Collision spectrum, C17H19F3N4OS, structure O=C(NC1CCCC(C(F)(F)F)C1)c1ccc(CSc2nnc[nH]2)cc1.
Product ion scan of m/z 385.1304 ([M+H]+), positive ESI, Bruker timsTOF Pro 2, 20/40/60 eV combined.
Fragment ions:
# Product m/z	abundance	label
385.1309	534	C17H20F3N4OS+
284.1264	999	C15H17F3NO+
266.1152	58	C15H15F3N+
256.1314	173	C14H17F3N+
218.0391	531	C10H8N3OS+
166.0844	109	C7H11F3N+
149.0061	194	C8H5OS+
134.0605	349	C8H8NO+
119.0491	67	C8H7O+
106.0655	777	C7H8N+
105.0701	98
91.0544	532	C7H7+
CCS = 195.9
